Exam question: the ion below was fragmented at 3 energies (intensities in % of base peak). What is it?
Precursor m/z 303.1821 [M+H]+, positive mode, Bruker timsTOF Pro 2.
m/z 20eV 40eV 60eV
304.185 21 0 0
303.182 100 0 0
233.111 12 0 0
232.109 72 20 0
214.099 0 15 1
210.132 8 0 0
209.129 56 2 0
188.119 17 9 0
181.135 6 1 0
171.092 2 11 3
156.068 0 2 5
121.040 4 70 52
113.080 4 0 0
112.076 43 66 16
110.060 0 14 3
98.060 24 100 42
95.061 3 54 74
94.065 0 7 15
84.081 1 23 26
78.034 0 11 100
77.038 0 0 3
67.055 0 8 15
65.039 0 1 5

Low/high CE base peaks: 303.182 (C16H23N4O2+) / 78.034 (C5H4N+).
1. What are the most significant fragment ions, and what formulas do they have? 232.109 C12H14N3O2+; 214.099 C12H12N3O+; 209.129 C11H17N2O2+; 188.119 C11H14N3+; 171.092 C11H11N2+; 121.040 C6H5N2O+; 112.076 C6H10NO+; 110.060 C6H8NO+
2. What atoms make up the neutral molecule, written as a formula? C16H22N4O2
3. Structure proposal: O=C(Nc1ccccn1)C1CCN(C(=O)N2CCCC2)CC1
